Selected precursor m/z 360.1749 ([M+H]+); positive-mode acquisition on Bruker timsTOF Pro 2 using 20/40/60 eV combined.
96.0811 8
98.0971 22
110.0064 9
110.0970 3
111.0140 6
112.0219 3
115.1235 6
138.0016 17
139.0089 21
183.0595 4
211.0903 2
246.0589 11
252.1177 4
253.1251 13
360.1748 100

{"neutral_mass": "359.1667", "formula": "C19H25N3O2S", "precursor_ion": "C19H26N3O2S+", "smiles": "c1(COc2ccc(C)cc2)nc(CC(=O)NCCC2CCNC2)cs1", "name": "2-{2-[(4-methylphenoxy)methyl]-1,3-thiazol-4-yl}-N-[2-(pyrrolidin-3-yl)ethyl]acetamide"}
